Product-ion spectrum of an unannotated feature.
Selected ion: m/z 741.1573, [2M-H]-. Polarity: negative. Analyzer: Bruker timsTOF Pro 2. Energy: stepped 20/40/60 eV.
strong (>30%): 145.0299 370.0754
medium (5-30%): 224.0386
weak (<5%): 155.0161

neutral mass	371.0827
precursor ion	C38H33N2O10S2-
fragments	370.0754 C19H16NO5S-; 224.0386 C10H10NO3S-; 145.0299 C9H5O2-
formula	C19H17NO5S
rdbe	12
groups	amide; sulfone; benzene ring
smiles	C(=O)(NC(C)c1ccc(S(C)(=O)=O)cc1)c1cc(=O)c2ccccc2o1
